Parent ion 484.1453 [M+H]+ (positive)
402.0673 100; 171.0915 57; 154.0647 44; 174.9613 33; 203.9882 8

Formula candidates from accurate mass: C25H26ClN3O3S (-0.7 ppm), C19H29F3N3O2PS2 (-2.2 ppm), C14H27FN9O3PS2 (-4.1 ppm); 174 CHNOPSFCl formulas within 5 ppm. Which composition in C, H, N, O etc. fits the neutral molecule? C25H26ClN3O3S. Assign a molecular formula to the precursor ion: C25H27ClN3O3S+. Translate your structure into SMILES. C(=O)(CN(C1CCCCC1)S(=O)(=O)c1ccc(Cl)cc1)NN=Cc1cccc2ccccc12. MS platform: Orbitrap ID-X, MSn scans merged into one pseudo-MS2. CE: NCE 15/20/40/60 merged.
